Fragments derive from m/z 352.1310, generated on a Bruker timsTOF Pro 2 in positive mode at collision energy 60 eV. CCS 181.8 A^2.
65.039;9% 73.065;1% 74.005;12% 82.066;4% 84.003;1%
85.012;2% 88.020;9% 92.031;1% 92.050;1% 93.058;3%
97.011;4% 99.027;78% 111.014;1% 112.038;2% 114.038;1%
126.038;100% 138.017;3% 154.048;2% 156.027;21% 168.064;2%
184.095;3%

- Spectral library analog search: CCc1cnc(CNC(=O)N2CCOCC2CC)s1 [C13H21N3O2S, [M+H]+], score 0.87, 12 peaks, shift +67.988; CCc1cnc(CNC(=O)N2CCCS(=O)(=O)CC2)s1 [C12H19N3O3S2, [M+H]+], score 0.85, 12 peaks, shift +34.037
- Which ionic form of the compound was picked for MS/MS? [M+H]+
- What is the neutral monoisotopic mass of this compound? 351.1228
- Which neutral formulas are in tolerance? C9H24ClFN5O4P (-0.4 ppm), C20H13N7 (+1.4 ppm), C16H18FN3O5 (+1.9 ppm), C14H20F3N3O2S (+2.5 ppm), C12H20F2N5O3P (-9.9 ppm); 78 CHNOPSFCl formulas within 10 ppm
- Composition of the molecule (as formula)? C14H20F3N3O2S
- Fragment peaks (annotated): 156.027 C4H5F3NO2+; 126.038 C6H8NS+; 97.011 C5H5S+; 82.066 C5H8N+
- SMILES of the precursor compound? C1C(C(F)(F)F)OC(C)(C)CN1C(=O)NCc1ncc(CC)s1
